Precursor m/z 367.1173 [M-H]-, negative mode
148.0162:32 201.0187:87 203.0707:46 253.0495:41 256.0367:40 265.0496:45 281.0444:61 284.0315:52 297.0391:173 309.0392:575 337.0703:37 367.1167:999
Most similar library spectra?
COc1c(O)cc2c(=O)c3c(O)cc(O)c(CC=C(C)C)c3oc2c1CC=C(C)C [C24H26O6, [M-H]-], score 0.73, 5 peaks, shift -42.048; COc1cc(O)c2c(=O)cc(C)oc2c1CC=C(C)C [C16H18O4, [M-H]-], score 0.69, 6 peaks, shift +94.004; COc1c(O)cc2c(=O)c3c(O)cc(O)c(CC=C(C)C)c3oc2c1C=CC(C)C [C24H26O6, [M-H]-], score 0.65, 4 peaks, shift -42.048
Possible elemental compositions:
C15H29O4PS2 (+0.2 ppm), C14H23ClF2N4OS (-0.9 ppm), C19H19F3O4 (+2.8 ppm), C17H16N6O4 (+3.5 ppm), C21H20O6 (-3.8 ppm); 53 CHNOPSFCl formulas within 5 ppm
Assigned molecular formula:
C21H20O6
Major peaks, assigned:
297.0391 C16H9O6-, 284.0315 C15H8O6-, 281.0444 C16H9O5-, 265.0496 C16H9O4-, 201.0187 C11H5O4-
Rings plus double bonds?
12
What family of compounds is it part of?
Isoflavonoids / Hydroxyisoflavonoids
NPClassifier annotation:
Shikimates and Phenylpropanoids / Coumarins
SMILES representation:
COc1c(CC=C(C)C)c(O)cc2oc(=O)c(-c3ccc(O)cc3O)cc12
Library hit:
Glycycoumarin
Typical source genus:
Glycyrrhiza
Which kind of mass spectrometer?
Orbitrap ID-X
Collision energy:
stepped or merged NCE 20/45/60
